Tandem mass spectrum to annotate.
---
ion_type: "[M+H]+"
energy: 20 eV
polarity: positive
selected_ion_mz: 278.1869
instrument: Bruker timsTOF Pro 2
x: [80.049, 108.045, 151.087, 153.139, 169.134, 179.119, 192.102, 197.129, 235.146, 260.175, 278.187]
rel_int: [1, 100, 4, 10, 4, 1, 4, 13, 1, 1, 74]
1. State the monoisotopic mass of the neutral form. 277.1790
2. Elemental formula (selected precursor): C15H24N3O2+
3. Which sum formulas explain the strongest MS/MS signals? 197.129 C10H17N2O2+; 169.134 C9H17N2O+; 153.139 C9H17N2+; 151.087 C8H11N2O+; 108.045 C6H6NO+
4. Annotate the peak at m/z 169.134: C9H17N2O+
5. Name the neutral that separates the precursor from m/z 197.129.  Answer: C5H7N
6. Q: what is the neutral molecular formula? C15H23N3O2
7. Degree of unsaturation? 6
8. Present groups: amide; alcohol; tertiary amine; piperazine
9. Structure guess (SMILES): O=C(c1cccn1C)N1CCN(C2CCCC2O)CC1
10. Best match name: 2-[4-(1-methyl-1H-pyrrole-2-carbonyl)piperazin-1-yl]cyclopentan-1-ol
